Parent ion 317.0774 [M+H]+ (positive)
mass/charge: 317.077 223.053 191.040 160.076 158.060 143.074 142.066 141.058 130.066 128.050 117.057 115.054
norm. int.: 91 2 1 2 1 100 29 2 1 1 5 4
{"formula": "C13H14F2N2O3S", "precursor_ion": "C13H15F2N2O3S+", "rdbe": "7", "smiles": "Cc1ccc(S(=O)(=O)NCC(F)(F)CO)c2cccnc12", "name": "N-(2,2-difluoro-3-hydroxypropyl)-8-methylquinoline-5-sulfonamide", "instrument": "Bruker timsTOF Pro 2", "collision_energy": "20/40/60 eV combined", "ccs": "166.7"}
